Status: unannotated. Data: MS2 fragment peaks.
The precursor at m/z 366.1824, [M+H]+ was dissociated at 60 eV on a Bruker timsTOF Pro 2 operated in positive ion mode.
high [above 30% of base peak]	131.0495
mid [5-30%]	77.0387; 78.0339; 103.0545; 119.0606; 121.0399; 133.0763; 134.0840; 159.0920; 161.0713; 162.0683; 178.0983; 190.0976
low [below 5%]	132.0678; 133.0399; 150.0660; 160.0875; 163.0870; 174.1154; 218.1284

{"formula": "C21H23N3O3", "smiles": "n1cc(C(=O)NCc2cc3ccccc3o2)ccc1N1CC(C)OC(C)C1"}
